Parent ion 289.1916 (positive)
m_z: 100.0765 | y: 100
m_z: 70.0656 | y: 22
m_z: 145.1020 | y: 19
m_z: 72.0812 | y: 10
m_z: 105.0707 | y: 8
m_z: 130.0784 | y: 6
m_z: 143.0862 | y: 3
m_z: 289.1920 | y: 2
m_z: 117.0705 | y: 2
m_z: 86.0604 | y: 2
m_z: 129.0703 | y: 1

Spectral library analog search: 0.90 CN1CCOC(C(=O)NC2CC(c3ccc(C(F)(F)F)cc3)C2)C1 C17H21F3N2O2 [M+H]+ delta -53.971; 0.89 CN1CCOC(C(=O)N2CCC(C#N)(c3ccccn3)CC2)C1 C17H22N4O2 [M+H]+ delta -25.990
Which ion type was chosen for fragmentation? [M+H]+
How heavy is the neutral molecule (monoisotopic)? 288.1838
What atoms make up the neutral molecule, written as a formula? C17H24N2O2
Exercise: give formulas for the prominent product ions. 145.1020 C11H13+, 130.0784 C10H10+, 105.0707 C8H9+, 100.0765 C5H10NO+, 72.0812 C4H10N+, 70.0656 C4H8N+
Anything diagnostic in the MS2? 100.0765 = methylene-morpholinium
Write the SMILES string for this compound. Cc1ccccc1CC1CN(C(=O)C2CN(C)CCO2)C1
Instrument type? Bruker timsTOF Pro 2
Collision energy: 40 eV
CCS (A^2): 172.1
